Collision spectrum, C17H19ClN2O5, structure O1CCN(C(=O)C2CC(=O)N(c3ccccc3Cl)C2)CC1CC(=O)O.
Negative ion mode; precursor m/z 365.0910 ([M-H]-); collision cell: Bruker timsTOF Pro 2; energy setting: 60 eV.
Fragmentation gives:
**above 30% of base peak** 90.0342 [C6H4N-], 126.0120 [C6H5ClN-]
**5-30%** 99.0075 [C4H3O3-], 138.0549 [C7H8NO2-], 151.9936, 194.0365 [C10H9ClNO-]
**below 5%** 118.0658 [C8H8N-]
Ion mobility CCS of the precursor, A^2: 185.0
